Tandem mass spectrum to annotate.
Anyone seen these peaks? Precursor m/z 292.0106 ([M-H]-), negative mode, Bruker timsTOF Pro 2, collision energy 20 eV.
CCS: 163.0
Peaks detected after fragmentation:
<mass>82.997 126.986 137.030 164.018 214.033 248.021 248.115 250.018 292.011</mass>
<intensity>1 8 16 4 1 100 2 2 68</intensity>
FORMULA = C13H11NO3S2
GROUPS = carboxylic acid; amide; thiophene
SMILES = O=C(Nc1sc2c(c1C(=O)O)CCC2)c1ccsc1
